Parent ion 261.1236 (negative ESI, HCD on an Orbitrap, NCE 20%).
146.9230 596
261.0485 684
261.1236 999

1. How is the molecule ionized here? [M-H]-
2. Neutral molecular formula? C14H18N2O3
